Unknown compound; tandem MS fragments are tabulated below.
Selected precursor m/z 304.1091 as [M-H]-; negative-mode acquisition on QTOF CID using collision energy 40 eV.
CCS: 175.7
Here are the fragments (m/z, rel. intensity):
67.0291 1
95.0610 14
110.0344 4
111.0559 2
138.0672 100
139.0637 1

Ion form [M-H]-; neutral M computed as 304.1091 + 1.0073 = 305.1164.
Against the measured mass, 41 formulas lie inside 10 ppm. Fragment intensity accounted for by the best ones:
C18H15N3O2 -0.2 ppm, 100%
C11H15N9S -2.4 ppm, 100%
C15H16FN3O3 -3.9 ppm, 100%
Tied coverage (C15H16FN3O3 / C18H15N3O2). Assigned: C15H16FN3O3 | -3.9 ppm | RDBE 9
Explaining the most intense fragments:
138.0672 C6H8N3O-, loss of C9H7FO2
110.0344 C4H4N3O-, loss of C11H11FO2
95.0610 C5H7N2-, loss of C10H8FNO3
Likely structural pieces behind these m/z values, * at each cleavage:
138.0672 *NC(=O)c1cnn(CC)c1
110.0344 *NC(=O)c1cnn(*)c1
95.0610 *c1cnn(CC)c1
These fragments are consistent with 3-[(1-ethyl-1H-pyrazol-4-yl)formamido]-2-(4-fluorophenyl)propanoic acid, C15H16FN3O3 (O=C(NCC(C(=O)O)c1ccc(F)cc1)c1cnn(CC)c1).
